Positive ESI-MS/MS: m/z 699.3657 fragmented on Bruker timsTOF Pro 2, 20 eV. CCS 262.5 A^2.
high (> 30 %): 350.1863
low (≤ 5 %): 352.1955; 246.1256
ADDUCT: [2M+H]+
NEUTRAL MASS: 349.1790
FORMULA: C21H23N3O2
PRECURSOR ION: C42H47N6O4+
RDBE: 12
SMILES: O=C1CCCN1c1ccc(CNC(=O)N2CCC2c2ccccc2)cc1
